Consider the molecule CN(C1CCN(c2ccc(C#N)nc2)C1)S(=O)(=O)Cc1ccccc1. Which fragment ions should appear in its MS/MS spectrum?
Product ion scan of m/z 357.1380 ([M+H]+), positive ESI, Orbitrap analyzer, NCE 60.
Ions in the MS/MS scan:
mz,intensity
91.0544,100
70.0652,61
118.0529,40
132.0687,38
58.0652,29
145.0641,25
133.0402,14
132.0563,14
144.0563,13
57.0574,13
131.0609,13
146.0719,9
